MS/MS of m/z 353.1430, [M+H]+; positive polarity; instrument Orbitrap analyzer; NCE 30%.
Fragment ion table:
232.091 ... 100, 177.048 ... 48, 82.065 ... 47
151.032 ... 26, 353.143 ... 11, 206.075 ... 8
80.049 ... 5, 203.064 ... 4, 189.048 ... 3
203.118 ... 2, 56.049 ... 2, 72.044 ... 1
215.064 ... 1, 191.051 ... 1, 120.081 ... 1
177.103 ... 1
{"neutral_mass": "352.1358", "candidate_formulas": "C19H20N4OS (-0.2 ppm), C8H20ClF3N8O2 (+2.1 ppm), C10H20F4N4O5 (-3.6 ppm), C16H27ClFO3P (-3.7 ppm), C16H18F6N2 (-4.8 ppm); 40 CHNOPSFCl formulas within 5 ppm", "formula": "C19H20N4OS", "precursor_ion": "C19H21N4OS+", "fragments": "232.091 C12H14N3S+, 206.075 C10H12N3S+, 177.048 C9H9N2S+, 151.032 C7H7N2S+, 82.065 C5H8N+", "smiles": "O=C(CN1CCN(c2nc3ccccc3s2)CC1)Nc1ccccc1"}
